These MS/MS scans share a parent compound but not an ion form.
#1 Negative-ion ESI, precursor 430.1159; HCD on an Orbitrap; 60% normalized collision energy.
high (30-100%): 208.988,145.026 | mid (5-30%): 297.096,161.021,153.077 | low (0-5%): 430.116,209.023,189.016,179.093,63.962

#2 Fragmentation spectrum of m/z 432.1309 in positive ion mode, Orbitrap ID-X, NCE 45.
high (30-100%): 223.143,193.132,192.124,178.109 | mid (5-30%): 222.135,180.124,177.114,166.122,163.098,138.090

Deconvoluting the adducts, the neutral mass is 431.1232 from 430.1159 as [M-H]-, 431.1236 from 432.1309 as [M+H]+.
formula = C17H20F3N5O3S
fragments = from the [M-H]- precursor, 179.093 C8H11N4O-, 63.962 O2S-
smiles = CN(C)c1nc(N2CCOCC2)ncc1NS(=O)(=O)c1cccc(C(F)(F)F)c1
